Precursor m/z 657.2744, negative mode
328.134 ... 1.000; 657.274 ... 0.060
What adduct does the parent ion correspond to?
[2M-H]-
Neutral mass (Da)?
329.1409
Which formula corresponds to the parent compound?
C14H23N3O4S
What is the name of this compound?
2-{4-[(2,2,5,5-tetramethylpiperidin-1-yl)sulfonyl]-1H-pyrazol-1-yl}acetic acid
Please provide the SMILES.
CC1(C)CCC(C)(C)N(S(=O)(=O)c2cnn(CC(=O)O)c2)C1
Instrument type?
Bruker timsTOF Pro 2
Which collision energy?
20 eV
Collision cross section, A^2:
245.7
